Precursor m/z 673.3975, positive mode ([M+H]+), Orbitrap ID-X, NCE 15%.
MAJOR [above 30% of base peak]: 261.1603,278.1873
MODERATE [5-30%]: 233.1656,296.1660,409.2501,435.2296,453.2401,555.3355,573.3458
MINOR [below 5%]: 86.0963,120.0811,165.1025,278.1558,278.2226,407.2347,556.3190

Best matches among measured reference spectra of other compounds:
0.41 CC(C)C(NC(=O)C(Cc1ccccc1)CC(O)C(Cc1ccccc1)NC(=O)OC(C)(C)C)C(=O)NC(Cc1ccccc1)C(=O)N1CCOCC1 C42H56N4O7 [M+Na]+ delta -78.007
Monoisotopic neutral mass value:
672.3887
Q: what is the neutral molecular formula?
C39H52N4O6
Parent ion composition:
C39H53N4O6+
Peak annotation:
453.2401 C26H33N2O5+; 409.2501 C25H33N2O3+; 278.1873 C15H24N3O2+; 261.1603 C15H21N2O2+; 233.1656 C14H21N2O+
Structural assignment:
CC(C)CC(NC(=O)C(Cc1ccccc1)CC(O)C(Cc1ccccc1)NC(=O)OC(C)(C)C)C(=O)NC(Cc1ccccc1)C(N)=O
